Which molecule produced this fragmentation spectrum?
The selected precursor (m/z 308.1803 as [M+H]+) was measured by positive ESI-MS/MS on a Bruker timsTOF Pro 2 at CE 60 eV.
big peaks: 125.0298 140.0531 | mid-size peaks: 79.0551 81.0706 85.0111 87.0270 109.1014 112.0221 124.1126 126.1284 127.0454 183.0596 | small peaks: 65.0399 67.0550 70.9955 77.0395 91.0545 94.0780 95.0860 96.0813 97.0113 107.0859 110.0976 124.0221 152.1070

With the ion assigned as [M+H]+, the free molecule has mass 308.1803 - 1.0073 = 307.1730.
Formula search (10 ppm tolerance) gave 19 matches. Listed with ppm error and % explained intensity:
C13H26FN3O2S +0.2 ppm, 95%
C14H30NO2PS -1.5 ppm, 98%
C16H25N3OS +3.9 ppm, 100%
C9H22FN9S +8.9 ppm, 96%
Fragment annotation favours C16H25N3OS, with a +3.9 ppm error and RDBE of 6.
MS2 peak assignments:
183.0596 C8H11N2OS+, loss of C8H15N
140.0531 C7H10NS+, loss of C9H16N2O
127.0454 C6H9NS+, loss of C10H17N2O
125.0298 C6H7NS+, loss of C10H19N2O
112.0221 C5H6NS+, loss of C11H20N2O
109.1014 C8H13+, loss of C8H13N3OS
81.0706 C6H9+, loss of C10H17N3OS
Pretty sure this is CCc1cnc(CCNC(=O)N2CCC3CCCCC32)s1 - formula checks out as C16H25N3OS.
